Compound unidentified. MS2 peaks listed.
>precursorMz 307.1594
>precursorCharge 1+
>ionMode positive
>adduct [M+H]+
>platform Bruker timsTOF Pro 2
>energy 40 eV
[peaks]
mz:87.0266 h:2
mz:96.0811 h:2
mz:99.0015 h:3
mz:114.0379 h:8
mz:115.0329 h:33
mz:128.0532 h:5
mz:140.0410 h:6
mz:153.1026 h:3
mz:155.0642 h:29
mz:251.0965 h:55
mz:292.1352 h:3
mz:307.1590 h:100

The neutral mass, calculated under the [M+H]+ assumption, is 307.1594 - 1.0073 = 306.1521 Da.
formula_candidates=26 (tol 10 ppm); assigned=C15H22N4OS; error=+2.3 ppm; rdbe=7
Peak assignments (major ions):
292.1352 C14H20N4OS+, loss of a methyl radical (CH3)
251.0965 C11H15N4OS+, loss of butene (C4H8)
Structural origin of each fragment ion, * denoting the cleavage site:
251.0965 *c1cn2nc(N3CCC4(CCOC4)C3)sc2n1
Everything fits CC(C)(C)c1cn2nc(N3CCC4(CCOC4)C3)sc2n1, a C15H22N4OS molecule.
